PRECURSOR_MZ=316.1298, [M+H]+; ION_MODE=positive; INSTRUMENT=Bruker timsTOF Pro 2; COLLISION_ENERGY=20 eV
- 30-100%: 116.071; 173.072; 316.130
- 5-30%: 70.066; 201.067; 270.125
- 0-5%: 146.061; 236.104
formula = C16H17N3O4
smiles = Cn1nc(CC(=O)N2CCCC2C(=O)O)c2ccccc2c1=O
